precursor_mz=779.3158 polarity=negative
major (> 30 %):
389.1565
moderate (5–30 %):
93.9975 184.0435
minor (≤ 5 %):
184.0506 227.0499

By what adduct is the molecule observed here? [2M-H]-. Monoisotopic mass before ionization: 390.1613. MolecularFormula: C20H26N2O4S. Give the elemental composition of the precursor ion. C40H51N4O8S2-. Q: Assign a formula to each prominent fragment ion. 184.0435 C8H10NO2S-, 93.9975 CH4NO2S-. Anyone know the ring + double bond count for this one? 9. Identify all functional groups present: amide; sulfonamide; benzene ring. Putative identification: 2-methyl-N-[(2-methyl-4-propoxyphenyl)methyl]-5-(methylsulfamoyl)benzamide. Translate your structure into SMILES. CCCOc1ccc(CNC(=O)c2cc(S(=O)(=O)NC)ccc2C)c(C)c1. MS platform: Bruker timsTOF Pro 2. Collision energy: stepped 20/40/60 eV. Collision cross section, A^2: 263.9.
